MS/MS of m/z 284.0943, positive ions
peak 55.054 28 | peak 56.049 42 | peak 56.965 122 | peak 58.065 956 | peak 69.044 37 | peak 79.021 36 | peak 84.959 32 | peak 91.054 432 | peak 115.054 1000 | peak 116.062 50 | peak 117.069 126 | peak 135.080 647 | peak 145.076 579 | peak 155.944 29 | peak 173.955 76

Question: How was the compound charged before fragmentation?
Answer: [M+H]+
Question: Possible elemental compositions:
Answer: C8H18ClN5O2S (+0.2 ppm), C6H12ClF2N9 (-0.7 ppm), C16H14ClN3 (-2.1 ppm), C13H17NO4S (-2.8 ppm), C17H9N5 (+4.3 ppm); 12 CHNOPSFCl formulas within 5 ppm
Question: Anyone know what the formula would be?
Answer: C13H17NO4S
Question: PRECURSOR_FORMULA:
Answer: C13H18NO4S+
Question: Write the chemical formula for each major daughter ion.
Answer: 117.069 C9H9+; 116.062 C9H8+; 115.054 C9H7+; 91.054 C7H7+; 58.065 C3H8N+
Question: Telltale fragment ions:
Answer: 91.054 = benzyl/tropylium
Question: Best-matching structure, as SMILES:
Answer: CC(C(=O)O)N(C)S(=O)(=O)c1ccc2c(c1)CCC2
Question: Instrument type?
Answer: Orbitrap ID-X
Question: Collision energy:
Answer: NCE 60
